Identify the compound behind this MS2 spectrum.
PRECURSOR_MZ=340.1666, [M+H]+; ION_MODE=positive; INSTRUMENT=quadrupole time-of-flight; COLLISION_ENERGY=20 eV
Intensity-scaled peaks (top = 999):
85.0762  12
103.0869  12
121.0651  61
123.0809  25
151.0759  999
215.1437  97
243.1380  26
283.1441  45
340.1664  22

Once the [M+H]+ adduct is accounted for, M = 340.1666 - 1.0073 = 339.1593 Da.
Of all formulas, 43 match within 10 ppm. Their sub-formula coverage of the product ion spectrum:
C16H22FN3O4 -0.3 ppm, 100%
C12H21N9OS +1.0 ppm, 100%
C19H21N3O3 +3.0 ppm, 100%
Parsimony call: C19H21N3O3 (+3.0 ppm, RDBE 11) beats C16H22FN3O4, which covers the fragments equally but needs more heteroatom kinds.
Reading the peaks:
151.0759 C9H11O2+, loss of C10H11N3O
121.0651 C8H9O+, loss of C11H13N3O2
Cleaved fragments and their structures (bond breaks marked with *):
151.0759 *Cc1cc(OC)ccc1OC
The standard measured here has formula C19H21N3O3 and structure COc1ccc(OC)c(CN(C)C(=O)c2nc(C)n3ccccc23)c1.
